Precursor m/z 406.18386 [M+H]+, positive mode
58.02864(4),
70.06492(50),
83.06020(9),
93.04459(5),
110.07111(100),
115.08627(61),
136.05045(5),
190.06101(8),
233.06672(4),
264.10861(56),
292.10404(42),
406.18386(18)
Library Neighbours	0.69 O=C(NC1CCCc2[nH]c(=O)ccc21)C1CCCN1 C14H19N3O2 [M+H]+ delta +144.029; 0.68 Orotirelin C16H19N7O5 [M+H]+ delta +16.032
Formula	C17H23N7O5
Precursor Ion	C17H24N7O5+
Class	Carboxylic acids and derivatives / Amino acids, peptides, and analogues
Smiles	CN1C(=O)CC(C(=O)NC(Cc2cnc[nH]2)C(=O)N2CCCC2C(N)=O)NC1=O
Name	Taltirelin
Instrument	Orbitrap ID-X
Collision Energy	merged NCE 20/30/60
